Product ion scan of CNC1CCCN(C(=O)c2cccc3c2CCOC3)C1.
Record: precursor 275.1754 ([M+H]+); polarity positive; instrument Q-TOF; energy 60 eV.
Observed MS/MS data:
m/z 77.040 I 31
m/z 79.056 I 3
m/z 102.047 I 4
m/z 103.055 I 100
m/z 105.071 I 12
m/z 131.050 I 6
m/z 133.066 I 2
m/z 161.061 I 7
